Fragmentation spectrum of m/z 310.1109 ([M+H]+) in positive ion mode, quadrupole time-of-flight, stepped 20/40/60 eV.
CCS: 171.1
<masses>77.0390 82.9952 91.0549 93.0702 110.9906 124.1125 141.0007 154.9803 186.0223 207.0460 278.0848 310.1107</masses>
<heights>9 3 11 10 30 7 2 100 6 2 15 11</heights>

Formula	C15H19NO4S
Smiles	COC1CC(N(C)C(=O)c2ccc(C(=O)O)s2)C12CCC2
